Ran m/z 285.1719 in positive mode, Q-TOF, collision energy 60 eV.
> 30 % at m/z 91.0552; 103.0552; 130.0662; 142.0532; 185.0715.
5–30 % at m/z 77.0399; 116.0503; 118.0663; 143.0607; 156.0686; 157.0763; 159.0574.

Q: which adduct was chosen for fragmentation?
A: [M+H]+
Q: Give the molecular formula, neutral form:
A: C16H20N4O
Q: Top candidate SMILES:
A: Cc1ccccc1-n1cc(C(=O)N(C)C2CCNC2)cn1
Q: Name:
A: N-methyl-1-(2-methylphenyl)-N-(pyrrolidin-3-yl)-1H-pyrazole-4-carboxamide
